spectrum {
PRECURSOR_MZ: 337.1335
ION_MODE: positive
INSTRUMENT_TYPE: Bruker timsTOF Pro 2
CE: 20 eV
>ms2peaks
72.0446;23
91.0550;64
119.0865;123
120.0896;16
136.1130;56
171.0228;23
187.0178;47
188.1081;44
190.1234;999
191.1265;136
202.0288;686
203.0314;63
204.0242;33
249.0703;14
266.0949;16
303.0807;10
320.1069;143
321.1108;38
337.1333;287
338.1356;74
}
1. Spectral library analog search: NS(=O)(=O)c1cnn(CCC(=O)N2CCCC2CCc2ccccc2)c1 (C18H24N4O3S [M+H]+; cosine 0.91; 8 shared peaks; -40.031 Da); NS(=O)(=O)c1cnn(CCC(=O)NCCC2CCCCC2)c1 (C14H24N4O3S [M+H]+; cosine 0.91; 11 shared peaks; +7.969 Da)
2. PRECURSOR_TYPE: [M+H]+
3. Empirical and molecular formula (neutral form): C15H20N4O3S
4. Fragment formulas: 320.1069 C15H18N3O3S+, 190.1234 C12H16NO+, 188.1081 C12H14NO+, 136.1130 C9H14N+, 119.0865 C9H11+, 91.0550 C7H7+
5. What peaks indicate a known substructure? 91.0550 = benzyl/tropylium
6. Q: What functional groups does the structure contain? amide; sulfonamide; benzene ring; pyrazole
7. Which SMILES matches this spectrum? CC(CNC(=O)CCn1cc(S(N)(=O)=O)cn1)c1ccccc1
